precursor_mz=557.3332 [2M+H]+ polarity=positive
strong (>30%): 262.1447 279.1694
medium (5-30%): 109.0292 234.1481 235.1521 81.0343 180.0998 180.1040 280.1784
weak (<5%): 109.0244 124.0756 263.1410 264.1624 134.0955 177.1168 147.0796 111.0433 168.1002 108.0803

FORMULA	C15H22N2O3
SMILES	C1C(C2CCOCC2)CCN1C(=O)c1ccc(CN)o1
INSTRUMENT	Bruker timsTOF Pro 2
COLLISION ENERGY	20/40/60 eV combined
CCS	248.6
